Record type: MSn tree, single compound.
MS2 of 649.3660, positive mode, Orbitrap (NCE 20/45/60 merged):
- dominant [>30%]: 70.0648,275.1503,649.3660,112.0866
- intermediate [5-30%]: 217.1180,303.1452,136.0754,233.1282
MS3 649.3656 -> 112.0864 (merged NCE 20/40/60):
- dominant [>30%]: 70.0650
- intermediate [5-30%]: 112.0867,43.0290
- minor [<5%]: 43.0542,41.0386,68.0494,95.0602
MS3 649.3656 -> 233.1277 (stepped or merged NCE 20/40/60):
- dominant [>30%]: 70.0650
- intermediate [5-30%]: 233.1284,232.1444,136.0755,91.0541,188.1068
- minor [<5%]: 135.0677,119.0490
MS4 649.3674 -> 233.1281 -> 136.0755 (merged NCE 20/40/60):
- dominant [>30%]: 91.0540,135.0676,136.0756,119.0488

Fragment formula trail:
C30H49N8O8+ -(C25H39N5O8)-> C5H10N3+
C30H49N8O8+ -(C17H32N6O6)-> C13H17N2O2+ -(C5H7NO)-> C8H10NO+
Adduct: [M+H]+
Formula: C30H48N8O8
Class: Polypeptides
Smiles: CC(C)CC(NC(=O)C(Cc1ccc(O)cc1)NC(=O)C(N)CCCN=C(N)N)C(=O)N1CCCC1C(=O)NC(C(=O)O)C(C)O
Name: proctolin
